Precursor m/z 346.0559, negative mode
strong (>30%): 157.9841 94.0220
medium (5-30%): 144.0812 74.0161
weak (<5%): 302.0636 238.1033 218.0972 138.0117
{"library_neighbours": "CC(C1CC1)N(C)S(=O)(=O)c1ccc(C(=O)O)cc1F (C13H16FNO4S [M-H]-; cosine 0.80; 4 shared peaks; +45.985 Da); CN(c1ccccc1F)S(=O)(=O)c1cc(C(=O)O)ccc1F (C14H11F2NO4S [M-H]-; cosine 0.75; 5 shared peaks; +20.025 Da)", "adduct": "[M-H]-", "candidate_formulas": "C17H14FNO4S (+1.2 ppm), C10H22NO6PS2 (+1.6 ppm), C14H13ClF3N3O2 (-4.8 ppm), C18H15F2NS2 (+5.1 ppm); 99 CHNOPSFCl formulas within 10 ppm", "formula": "C17H14FNO4S", "fragments": "157.9841 C6H3FO2S-; 144.0812 C10H10N-; 94.0220 C6H3F-; 74.0161 C6H2-", "smiles": "O=C(O)c1ccc(S(=O)(=O)N2CC3(CC3)c3ccccc32)c(F)c1", "instrument": "Bruker timsTOF Pro 2", "collision_energy": "40 eV", "ccs": "178.4"}
